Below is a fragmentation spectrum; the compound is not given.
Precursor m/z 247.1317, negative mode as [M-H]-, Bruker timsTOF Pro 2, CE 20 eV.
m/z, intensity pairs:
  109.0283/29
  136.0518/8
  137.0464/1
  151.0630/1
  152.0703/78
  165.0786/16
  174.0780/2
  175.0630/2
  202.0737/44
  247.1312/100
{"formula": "C11H16N6O", "rdbe": "7", "groups": "amide; aniline nitrogen; pyrazole", "smiles": "c1cnn(C)c1CNc1[nH]ncc1C(=O)N(C)C"}
